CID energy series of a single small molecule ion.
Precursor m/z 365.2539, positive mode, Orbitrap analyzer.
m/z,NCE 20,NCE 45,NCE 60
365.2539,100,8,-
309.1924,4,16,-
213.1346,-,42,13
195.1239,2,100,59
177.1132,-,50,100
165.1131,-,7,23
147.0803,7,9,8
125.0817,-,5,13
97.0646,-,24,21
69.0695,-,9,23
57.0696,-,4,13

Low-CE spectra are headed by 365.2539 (C19H33N4O3+); high-CE spectra are headed by 177.1132 (C9H13N4+).
How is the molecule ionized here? [M+H]+. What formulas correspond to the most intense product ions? 309.1924 C15H25N4O3+; 195.1239 C9H15N4O+; 177.1132 C9H13N4+; 165.1131 C8H13N4+; 125.0817 C5H9N4+; 97.0646 C6H9O+; 69.0695 C5H9+; 57.0696 C4H9+. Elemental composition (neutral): C19H32N4O3. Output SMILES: CC(C)Cn1c(C2CCCO2)nnc1N1CC(C)OC2(CCOCC2)C1.
